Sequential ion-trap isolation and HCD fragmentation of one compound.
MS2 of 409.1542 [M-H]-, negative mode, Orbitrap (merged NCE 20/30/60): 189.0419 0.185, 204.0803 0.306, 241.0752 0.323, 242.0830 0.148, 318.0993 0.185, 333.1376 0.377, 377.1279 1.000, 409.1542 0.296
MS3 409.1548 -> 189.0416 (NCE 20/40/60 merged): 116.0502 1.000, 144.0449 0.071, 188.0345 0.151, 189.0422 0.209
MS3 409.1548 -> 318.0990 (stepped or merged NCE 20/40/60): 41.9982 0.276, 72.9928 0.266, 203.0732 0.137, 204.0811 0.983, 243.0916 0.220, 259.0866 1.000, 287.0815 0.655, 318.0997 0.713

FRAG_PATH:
C26H21N2O3- -(C7H7)-> C19H14N2O3-
{"formula": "C26H22N2O3", "smiles": "COC(=O)C(Cc1ccccc1)NC(=O)c1cc(-c2ccccc2)nc2ccccc12"}
